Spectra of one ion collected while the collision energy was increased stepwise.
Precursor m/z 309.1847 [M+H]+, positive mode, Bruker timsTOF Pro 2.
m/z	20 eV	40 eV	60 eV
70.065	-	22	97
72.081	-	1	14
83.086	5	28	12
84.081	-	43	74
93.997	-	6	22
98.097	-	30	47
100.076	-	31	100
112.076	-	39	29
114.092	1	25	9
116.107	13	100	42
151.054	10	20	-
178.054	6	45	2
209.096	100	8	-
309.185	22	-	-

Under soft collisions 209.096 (C7H17N2O3S+) leads; under hard collisions 100.076 (C5H10NO+) leads.
FRAGMENTS	209.096 C7H17N2O3S+, 178.054 C6H12NO3S+, 116.107 C6H14NO+, 114.092 C6H12NO+, 112.076 C6H10NO+, 100.076 C5H10NO+, 98.097 C6H12N+, 93.997 CH4NO2S+
FORMULA	C13H28N2O4S
SMILES	CC1CN(S(=O)(=O)N(C)C(CO)C(C)(C)C)C(C)CO1
